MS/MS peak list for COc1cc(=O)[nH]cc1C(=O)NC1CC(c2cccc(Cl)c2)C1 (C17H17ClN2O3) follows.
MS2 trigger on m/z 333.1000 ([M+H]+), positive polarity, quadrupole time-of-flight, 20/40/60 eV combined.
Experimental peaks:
strong (>30%):
333.1014
medium (5-30%):
94.0291	108.0449	136.0398	137.0355	152.0346	163.0509	195.0771
weak (<5%):
124.0397	145.0403	180.0536
